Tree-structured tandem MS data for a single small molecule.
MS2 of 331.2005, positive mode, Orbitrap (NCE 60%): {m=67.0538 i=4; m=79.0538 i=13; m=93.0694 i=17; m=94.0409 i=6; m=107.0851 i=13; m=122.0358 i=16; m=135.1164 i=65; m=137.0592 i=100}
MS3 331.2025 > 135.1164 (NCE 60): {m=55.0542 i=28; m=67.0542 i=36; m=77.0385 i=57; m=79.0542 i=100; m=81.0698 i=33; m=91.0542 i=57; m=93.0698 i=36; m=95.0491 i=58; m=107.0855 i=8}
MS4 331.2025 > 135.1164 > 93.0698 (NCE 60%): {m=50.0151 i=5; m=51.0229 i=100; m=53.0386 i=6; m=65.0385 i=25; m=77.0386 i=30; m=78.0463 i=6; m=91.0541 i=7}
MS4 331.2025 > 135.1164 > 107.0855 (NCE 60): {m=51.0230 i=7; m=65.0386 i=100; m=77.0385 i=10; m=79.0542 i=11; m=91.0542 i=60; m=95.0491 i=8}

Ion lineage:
C19H27N2O3+ -(C9H12N2O3)-> C10H15+ -(C3H6)-> C7H9+
C19H27N2O3+ -(C9H12N2O3)-> C10H15+ -(C2H4)-> C8H11+
Which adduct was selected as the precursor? [M+H]+. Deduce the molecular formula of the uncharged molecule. C19H26N2O3. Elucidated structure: COc1ccc(CNC(=O)NC23CC4CC(CC(C4)C2)C3)cc1O.
